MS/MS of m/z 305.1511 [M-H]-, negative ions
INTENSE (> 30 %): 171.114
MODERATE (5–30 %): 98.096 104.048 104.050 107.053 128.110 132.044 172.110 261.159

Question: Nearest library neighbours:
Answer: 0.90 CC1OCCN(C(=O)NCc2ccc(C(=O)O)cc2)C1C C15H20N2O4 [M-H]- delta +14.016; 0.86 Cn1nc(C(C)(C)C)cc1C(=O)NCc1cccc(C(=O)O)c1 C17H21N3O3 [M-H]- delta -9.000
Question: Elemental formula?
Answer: C16H22N2O4
Question: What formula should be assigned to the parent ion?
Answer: C16H21N2O4-
Question: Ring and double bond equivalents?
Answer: 7
Question: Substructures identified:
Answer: carboxylic acid, urea, benzene ring, morpholine
Question: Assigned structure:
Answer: O=C(NCc1ccc(C(=O)O)cc1)N1CCOC(CCC)C1
Question: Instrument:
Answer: Bruker timsTOF Pro 2
Question: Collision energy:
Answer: 40 eV
Question: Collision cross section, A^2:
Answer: 186.3
